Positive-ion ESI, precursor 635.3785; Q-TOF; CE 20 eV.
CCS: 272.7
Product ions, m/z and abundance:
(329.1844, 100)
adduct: [2M+Na]+
neutral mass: 306.1943
formula: C17H26N2O3
fragments: 329.1844 C17H26N2NaO3+
